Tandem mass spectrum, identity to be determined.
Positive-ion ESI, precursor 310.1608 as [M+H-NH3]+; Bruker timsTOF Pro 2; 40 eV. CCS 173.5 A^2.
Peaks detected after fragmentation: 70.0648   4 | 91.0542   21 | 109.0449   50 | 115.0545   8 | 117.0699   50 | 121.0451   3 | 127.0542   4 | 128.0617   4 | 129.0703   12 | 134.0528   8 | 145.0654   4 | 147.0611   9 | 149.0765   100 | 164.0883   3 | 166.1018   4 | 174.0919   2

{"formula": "C20H23FN2O", "smiles": "NC(CCC(=O)N1CCCC1c1ccc(F)cc1)c1ccccc1"}
